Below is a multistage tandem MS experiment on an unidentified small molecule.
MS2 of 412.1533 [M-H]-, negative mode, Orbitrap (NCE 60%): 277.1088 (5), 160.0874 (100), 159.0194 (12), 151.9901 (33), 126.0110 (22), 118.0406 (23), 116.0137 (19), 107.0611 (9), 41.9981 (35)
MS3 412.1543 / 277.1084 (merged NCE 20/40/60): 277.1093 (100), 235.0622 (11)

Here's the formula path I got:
C21H23ClN5O2-, minus C5H10ClNO gives C16H13N4O-
Which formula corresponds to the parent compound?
C21H24ClN5O2
Q: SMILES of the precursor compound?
CC(C)CNC(=O)c1ccc(NC(=O)c2cnc3c(cnn3C(C)C)c2)cc1Cl
